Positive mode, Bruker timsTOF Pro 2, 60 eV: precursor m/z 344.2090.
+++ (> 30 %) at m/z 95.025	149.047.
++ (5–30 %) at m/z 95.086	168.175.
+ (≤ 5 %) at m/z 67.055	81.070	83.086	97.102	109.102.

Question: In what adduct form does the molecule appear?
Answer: [M+H]+
Question: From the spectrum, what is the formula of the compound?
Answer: C18H25N5O2
Question: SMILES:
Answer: O=C(Cn1ncn2nccc2c1=O)N1CCCC2(CCCCCC2)C1
Question: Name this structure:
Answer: 5-(2-{2-azaspiro[5.6]dodecan-2-yl}-2-oxoethyl)-4H,5H-pyrazolo[1,5-d][1,2,4]triazin-4-one
